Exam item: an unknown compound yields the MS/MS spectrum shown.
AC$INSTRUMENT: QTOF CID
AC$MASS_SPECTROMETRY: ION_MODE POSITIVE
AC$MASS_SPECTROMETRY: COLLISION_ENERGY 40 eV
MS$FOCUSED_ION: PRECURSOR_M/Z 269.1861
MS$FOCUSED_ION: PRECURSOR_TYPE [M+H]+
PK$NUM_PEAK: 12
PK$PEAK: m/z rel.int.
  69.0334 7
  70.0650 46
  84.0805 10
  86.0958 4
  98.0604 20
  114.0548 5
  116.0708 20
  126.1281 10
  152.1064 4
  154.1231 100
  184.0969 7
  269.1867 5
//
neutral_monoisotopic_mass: 268.1787
Identify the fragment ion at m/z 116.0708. C5H10NO2+
Determine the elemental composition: C14H24N2O3
Connectivity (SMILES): N1(C(=O)C2CCN(CC(C)C)C2)CCCC1C(=O)O
